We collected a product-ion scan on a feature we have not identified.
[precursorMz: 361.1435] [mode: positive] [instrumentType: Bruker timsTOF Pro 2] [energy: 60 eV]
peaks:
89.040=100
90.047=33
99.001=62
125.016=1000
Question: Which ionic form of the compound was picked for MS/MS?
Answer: [M+H]+
Question: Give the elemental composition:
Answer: C18H21ClN4O2
Question: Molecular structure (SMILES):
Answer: Cn1nc(C(=O)NC2CCN(Cc3ccc(Cl)cc3)CC2)ccc1=O
